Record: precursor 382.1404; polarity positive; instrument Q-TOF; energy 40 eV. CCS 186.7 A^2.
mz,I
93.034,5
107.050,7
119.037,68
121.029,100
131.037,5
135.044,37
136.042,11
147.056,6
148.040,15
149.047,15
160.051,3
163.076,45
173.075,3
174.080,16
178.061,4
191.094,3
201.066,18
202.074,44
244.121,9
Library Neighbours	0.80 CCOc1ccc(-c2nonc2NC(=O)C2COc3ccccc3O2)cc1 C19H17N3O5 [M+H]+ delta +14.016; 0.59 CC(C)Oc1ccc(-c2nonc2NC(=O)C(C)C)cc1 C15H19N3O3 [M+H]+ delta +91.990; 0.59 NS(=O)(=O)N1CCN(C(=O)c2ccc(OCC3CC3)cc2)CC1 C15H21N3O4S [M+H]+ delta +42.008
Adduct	[M+H]+
Candidate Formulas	C20H19N3O5 (+1.7 ppm), C11H18F3N9OS (+6.3 ppm), C12H22Cl2FN9 (-7.4 ppm), C13H24N3O8P (+7.9 ppm), C17H21ClFN5O2 (-9.6 ppm); 116 CHNOPSFCl formulas within 10 ppm
Formula	C20H19N3O5
Groups	amide, benzene ring
Name	N-{4-[4-(propan-2-yloxy)phenyl]-1,2,5-oxadiazol-3-yl}-2,3-dihydro-1,4-benzodioxine-2-carboxamide
Smiles	CC(C)Oc1ccc(-c2nonc2NC(=O)C2COc3ccccc3O2)cc1
